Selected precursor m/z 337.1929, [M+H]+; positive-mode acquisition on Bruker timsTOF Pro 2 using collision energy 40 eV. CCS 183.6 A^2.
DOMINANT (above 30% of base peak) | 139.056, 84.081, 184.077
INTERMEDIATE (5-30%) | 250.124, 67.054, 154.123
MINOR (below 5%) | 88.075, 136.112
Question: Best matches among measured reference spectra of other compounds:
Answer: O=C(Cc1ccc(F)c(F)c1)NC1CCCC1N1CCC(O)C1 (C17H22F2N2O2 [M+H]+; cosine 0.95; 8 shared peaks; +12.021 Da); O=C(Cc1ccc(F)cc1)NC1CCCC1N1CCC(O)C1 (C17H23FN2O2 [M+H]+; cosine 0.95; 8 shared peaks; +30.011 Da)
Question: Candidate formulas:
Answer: C18H25FN2O3 (+2.1 ppm), C13H26ClFN6O (+4.6 ppm), C16H22F2N6 (-5.3 ppm), C15H26F6O (-9.4 ppm), C23H25FO (-9.9 ppm); 33 CHNOPSFCl formulas within 10 ppm
Question: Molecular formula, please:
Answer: C18H25FN2O3
Question: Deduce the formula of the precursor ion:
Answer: C18H26FN2O3+
Question: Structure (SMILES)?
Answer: O=C(Cc1ccc(OC)c(F)c1)NC1CCCC1N1CCC(O)C1
Question: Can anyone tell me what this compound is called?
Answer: 2-(3-fluoro-4-methoxyphenyl)-N-[(1R,2S)-2-(3-hydroxypyrrolidin-1-yl)cyclopentyl]acetamide
